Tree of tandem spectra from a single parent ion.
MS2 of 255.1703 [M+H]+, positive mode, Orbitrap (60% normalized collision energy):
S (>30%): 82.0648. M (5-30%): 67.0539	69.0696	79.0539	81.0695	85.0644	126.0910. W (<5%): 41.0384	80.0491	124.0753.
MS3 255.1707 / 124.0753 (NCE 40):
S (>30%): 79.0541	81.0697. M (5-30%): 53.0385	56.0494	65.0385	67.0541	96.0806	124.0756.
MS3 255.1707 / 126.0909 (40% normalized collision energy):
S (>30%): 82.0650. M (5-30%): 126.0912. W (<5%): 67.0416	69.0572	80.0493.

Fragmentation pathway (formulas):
C13H23N2O3+, minus C6H13NO2 gives C7H10NO+
C13H23N2O3+, minus C6H11NO2 gives C7H12NO+
1. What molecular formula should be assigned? C13H22N2O3
2. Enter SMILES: O=C(O)CCC1CCN(C(=O)NC2CCCC2)C1
